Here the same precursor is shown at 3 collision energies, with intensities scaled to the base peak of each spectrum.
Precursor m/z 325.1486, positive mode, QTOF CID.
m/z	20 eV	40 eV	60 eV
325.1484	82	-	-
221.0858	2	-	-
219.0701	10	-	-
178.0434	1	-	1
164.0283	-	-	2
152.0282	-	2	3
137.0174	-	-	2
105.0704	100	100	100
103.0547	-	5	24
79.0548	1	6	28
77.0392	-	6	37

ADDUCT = [M+H]+
FRAGMENTS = 105.0704 C8H9+; 103.0547 C8H7+; 79.0548 C6H7+; 77.0392 C6H5+
FORMULA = C18H20N4S
SMILES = Cc1ccccc1CN1CCN(c2nc3cccnc3s2)CC1
